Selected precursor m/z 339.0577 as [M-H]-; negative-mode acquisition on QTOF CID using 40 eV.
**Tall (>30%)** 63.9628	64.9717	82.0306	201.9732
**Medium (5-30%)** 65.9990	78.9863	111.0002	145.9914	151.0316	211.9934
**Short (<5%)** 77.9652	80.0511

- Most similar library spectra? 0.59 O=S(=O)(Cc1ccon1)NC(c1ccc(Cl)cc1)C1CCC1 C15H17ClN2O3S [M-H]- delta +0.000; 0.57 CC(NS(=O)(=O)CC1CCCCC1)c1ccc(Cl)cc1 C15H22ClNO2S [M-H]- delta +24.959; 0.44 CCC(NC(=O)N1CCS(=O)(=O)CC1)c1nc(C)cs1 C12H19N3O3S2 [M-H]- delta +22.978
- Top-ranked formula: C15H17ClN2O3S
- Going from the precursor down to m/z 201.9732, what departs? C8H11NO
- Degree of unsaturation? 8
- Structural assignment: C(c1ccno1)S(=O)(=O)NC(c1ccc(Cl)cc1)C1CCC1
